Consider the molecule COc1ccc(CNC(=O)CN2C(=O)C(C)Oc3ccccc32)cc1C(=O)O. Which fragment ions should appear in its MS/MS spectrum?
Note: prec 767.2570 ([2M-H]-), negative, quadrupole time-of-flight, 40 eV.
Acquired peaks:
# TALL
339.133	383.123
# MEDIUM
162.056	267.115	311.140
# SHORT
130.067	148.040	176.073	190.087
CCS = 261.1
